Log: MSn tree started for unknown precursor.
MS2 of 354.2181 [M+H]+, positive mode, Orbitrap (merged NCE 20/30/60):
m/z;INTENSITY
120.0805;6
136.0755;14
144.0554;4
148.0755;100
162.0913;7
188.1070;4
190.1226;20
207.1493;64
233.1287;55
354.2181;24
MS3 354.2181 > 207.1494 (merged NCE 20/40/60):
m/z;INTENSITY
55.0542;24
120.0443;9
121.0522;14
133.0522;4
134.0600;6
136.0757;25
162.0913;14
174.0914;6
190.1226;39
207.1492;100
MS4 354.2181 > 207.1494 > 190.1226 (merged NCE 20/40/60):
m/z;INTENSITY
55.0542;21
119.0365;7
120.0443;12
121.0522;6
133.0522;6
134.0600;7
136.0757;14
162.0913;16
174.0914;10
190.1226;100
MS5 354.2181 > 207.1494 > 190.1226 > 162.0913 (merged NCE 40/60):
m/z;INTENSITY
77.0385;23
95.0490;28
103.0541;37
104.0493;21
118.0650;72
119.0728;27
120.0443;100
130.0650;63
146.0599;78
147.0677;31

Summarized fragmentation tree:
C21H28N3O2+ -(C9H9NO)-> C12H19N2O+ -(H3N)-> C12H16NO+ -(C2H4)-> C10H12NO+
Top-ranked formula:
C21H27N3O2
Enter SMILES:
COc1ccccc1N1CCC(CNC(=O)c2cc3c([nH]2)CCCC3)C1
